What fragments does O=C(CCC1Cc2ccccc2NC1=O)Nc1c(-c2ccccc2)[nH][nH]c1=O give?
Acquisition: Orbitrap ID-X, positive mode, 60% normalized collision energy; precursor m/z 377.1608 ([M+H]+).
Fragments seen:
peakList = {
    104.049: (0.06, "C7H6N+"),
    106.065: (0.03, "C7H8N+"),
    118.065: (0.07, "C8H8N+"),
    130.065: (0.03, "C9H8N+"),
    131.060: (0.02, "C8H7N2+"),
    132.044: (0.61, "C8H6NO+"),
    132.081: (0.04, "C9H10N+"),
    133.076: (0.03, "C8H9N2+"),
    146.060: (0.43, "C9H8NO+"),
    146.096: (0.16, "C10H12N+"),
    158.060: (0.17, "C10H8NO+"),
    174.091: (1.00, "C11H12NO+"),
    202.086: (0.02, "C12H12NO2+")
}
